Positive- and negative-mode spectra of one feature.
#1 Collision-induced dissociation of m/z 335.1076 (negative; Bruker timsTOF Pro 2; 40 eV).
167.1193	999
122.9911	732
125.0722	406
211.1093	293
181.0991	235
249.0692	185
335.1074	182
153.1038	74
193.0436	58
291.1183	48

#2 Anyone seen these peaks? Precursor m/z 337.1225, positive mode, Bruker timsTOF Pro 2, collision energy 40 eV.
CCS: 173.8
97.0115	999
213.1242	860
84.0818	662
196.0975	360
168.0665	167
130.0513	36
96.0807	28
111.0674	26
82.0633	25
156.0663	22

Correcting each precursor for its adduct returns 336.1149 from 335.1076 as [M-H]-, 336.1152 from 337.1225 as [M+H]+.
Question: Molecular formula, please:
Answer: C16H20N2O4S
Question: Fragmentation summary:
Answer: from the [M+H]+ precursor, 213.1242 C10H17N2O3+, 196.0975 C10H14NO3+, 168.0665 C8H10NO3+, 97.0115 C5H5S+, 84.0818 C5H10N+
Question: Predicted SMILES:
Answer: O=C(O)C1CC(=O)N(C2CCN(C(=O)Cc3ccsc3)CC2)C1
